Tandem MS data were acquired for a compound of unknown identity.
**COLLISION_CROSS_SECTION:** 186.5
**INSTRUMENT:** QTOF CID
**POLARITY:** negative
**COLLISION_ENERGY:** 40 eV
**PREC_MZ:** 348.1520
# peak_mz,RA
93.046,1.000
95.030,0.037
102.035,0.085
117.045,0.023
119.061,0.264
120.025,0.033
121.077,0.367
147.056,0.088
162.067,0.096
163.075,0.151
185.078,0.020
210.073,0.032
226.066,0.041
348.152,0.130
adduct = [M-H]-
formula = C21H20FN3O
smiles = O=C(NC(c1ccccc1)c1ccc(F)cc1)C1CCCc2[nH]cnc21
